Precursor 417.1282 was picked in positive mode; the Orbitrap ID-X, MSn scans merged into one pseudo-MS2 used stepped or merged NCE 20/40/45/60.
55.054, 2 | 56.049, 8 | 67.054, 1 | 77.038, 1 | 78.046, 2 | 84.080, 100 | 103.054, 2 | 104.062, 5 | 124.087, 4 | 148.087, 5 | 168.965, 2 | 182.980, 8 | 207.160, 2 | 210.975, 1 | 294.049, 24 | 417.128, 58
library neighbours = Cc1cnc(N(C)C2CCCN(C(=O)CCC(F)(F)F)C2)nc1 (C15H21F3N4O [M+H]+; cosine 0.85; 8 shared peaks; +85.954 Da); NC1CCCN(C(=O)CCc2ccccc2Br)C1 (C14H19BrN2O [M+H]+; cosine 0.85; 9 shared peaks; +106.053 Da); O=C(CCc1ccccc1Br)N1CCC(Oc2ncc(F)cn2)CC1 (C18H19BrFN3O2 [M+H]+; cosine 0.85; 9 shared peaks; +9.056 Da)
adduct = [M+H]+
neutral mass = 416.1212
formula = C20H25BrN4O
fragments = 294.049 C14H17BrNO+; 182.980 C8H8Br+; 148.087 C8H10N3+; 124.087 C6H10N3+; 104.062 C8H8+; 84.080 C5H10N+; 56.049 C3H6N+
smiles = c1ccc(CCC(=O)N2CCCC(N(C)c3ncc(C)cn3)C2)c(Br)c1
